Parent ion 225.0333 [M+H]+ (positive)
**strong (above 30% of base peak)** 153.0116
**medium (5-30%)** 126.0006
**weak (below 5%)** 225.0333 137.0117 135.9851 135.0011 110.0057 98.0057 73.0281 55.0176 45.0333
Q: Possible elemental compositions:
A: C9H5F5O (-0.1 ppm), C9H8N2O3S (+2.1 ppm), C7H10FO5P (+4.6 ppm); 9 CHNOPSFCl formulas within 5 ppm
Q: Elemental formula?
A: C9H8N2O3S
Q: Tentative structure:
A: O=C(O)CCn1cnc2ccsc2c1=O
Q: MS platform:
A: Orbitrap ID-X
Q: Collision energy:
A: NCE 45
